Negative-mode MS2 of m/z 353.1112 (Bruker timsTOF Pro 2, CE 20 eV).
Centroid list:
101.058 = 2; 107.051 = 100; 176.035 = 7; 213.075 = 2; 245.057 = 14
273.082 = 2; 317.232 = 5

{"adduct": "[M-H]-", "neutral_mass": "354.1191", "formula": "C17H17F3N2O3", "rdbe": "9", "groups": "amide; benzene ring; pyridine; trifluoromethyl", "smiles": "c1c(C)cccc1OCCNC(=O)Cn1cc(C(F)(F)F)ccc1=O", "name": "N-[2-(3-methylphenoxy)ethyl]-2-[2-oxo-5-(trifluoromethyl)-1,2-dihydropyridin-1-yl]acetamide"}
